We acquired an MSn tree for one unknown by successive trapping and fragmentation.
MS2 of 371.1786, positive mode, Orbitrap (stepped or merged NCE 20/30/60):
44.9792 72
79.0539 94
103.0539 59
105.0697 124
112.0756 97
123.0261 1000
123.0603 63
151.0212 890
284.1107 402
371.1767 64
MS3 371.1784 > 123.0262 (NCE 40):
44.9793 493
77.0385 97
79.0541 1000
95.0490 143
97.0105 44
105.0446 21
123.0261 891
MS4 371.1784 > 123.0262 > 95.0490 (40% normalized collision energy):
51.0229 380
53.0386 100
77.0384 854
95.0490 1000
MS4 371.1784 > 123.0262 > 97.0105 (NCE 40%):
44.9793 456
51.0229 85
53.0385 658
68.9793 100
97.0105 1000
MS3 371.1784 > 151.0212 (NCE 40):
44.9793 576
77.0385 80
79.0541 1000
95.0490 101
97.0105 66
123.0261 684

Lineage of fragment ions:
C21H27N2O2S+ -(C14H20N2O2)-> C7H7S+ -(C2H2)-> C5H5S+
C21H27N2O2S+ -(C13H20N2O)-> C8H7OS+
Q: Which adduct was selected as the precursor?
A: [M+H]+
Q: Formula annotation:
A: C21H26N2O2S
Q: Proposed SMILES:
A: Cc1cccc(C(CNC(=O)c2sccc2C2CC2)N2CCOCC2)c1
